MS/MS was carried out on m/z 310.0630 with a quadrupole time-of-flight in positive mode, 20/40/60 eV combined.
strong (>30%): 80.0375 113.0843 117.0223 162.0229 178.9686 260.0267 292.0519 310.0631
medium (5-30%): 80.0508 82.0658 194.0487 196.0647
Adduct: [M+H]+
Formula: C10H16ClN3O4S
Smiles: COC1CC(CO)N(S(=O)(=O)c2c(Cl)cnn2C)C1
